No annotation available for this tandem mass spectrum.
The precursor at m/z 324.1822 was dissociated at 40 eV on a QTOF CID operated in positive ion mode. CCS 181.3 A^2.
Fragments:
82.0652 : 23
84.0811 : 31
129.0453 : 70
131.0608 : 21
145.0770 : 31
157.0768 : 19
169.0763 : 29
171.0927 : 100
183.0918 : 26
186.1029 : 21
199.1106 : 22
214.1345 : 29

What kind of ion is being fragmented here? [M+H]+
Candidate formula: C18H21N5O
What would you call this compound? 4-{4-[(5-cyclopropyl-1,2,4-oxadiazol-3-yl)methyl]-1,4-diazepan-1-yl}benzonitrile
Enter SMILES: N#Cc1ccc(N2CCCN(Cc3noc(C4CC4)n3)CC2)cc1
